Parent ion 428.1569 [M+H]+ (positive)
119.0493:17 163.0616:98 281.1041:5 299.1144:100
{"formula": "C20H21N5O6", "precursor_ion": "C20H22N5O6+", "fragments": "281.1041 C15H13N4O2+, 163.0616 C7H7N4O+, 119.0493 C8H7O+", "class": "Amino acids, peptides, and analogues", "smiles": "Nc1nc(=O)c2c(CCc3ccc(C(=O)NC(CCC(=O)O)C(=O)O)cc3)c[nH]c2[nH]1", "name": "(2S)-2-[[4-[2-(4-hydroxy-2-imino-1,7-dihydropyrrolo[2,3-d]pyrimidin-5-yl)ethyl]benzoyl]amino]pentanedioic acid", "instrument": "Orbitrap ID-X", "collision_energy": "NCE 30"}
